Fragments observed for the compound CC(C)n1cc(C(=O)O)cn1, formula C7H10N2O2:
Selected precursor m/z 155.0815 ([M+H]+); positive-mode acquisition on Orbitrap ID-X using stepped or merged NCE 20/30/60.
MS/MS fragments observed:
mz,intensity
41.0384,6
42.0336,13
43.0540,7
68.0127,4
69.0443,21
70.0283,2
95.0236,8
109.0756,5
113.0342,100
155.0813,14
